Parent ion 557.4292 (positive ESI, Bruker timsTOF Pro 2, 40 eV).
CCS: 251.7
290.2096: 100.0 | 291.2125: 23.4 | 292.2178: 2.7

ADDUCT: [2M+Na]+
FORMULA: C16H29NO2
FRAGMENTS: 290.2096 C16H29NNaO2+
